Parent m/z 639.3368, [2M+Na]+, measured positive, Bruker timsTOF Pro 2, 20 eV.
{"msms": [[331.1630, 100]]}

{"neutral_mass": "308.1736", "formula": "C16H24N2O4", "fragments": "331.1630 C16H24N2NaO4+"}
